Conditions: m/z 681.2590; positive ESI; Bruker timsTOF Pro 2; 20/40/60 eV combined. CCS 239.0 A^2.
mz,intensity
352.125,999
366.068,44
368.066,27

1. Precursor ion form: [2M+Na]+
2. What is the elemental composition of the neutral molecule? C15H18F3N3O2
